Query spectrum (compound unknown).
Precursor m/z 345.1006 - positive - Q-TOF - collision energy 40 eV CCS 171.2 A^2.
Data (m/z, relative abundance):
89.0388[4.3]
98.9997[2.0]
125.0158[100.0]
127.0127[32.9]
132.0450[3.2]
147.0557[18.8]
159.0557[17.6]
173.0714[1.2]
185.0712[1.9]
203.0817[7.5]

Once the [M+H]+ adduct is accounted for, M = 345.1006 - 1.0073 = 344.0933 Da.
formula_candidates=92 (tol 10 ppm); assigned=C18H17ClN2O3; error=+1.6 ppm; rdbe=11
Interpreting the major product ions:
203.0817 C11H11N2O2+, loss of C7H7ClO
159.0557 C9H7N2O+, loss of C9H11ClO2
147.0557 C8H7N2O+, loss of C10H11ClO2
125.0158 C7H6Cl+, loss of C11H12N2O3; chlorobenzyl
89.0388 C7H5+, loss of C11H13ClN2O3
Formula C18H17ClN2O3 - structure O=c1c2ccccc2cnn1CC(O)COCc1ccccc1Cl.
